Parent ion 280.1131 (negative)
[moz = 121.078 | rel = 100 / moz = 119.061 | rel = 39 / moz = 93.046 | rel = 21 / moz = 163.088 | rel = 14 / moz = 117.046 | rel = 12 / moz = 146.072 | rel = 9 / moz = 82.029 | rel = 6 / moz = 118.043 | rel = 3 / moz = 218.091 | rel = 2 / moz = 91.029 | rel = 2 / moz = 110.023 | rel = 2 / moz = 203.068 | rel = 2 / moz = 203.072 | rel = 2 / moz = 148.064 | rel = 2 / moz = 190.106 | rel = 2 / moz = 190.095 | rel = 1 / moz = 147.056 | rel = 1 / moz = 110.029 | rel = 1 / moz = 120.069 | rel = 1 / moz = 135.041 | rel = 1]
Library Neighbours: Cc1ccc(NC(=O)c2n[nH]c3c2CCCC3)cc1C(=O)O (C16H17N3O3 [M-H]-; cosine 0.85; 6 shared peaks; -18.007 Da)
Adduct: [M-H]-
Candidate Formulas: C13H19N3O2S (+2.1 ppm), C11H24NO3PS (-3.8 ppm), C10H18ClF2N5 (-5.3 ppm); 21 CHNOPSFCl formulas within 10 ppm
Formula: C13H19N3O2S
Precursor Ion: C13H18N3O2S-
Smiles: O=C(NCC1(O)CCSC1)c1[nH]nc2c1CCCC2
Instrument: Bruker timsTOF Pro 2
Collision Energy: 60 eV
Ccs: 170.3
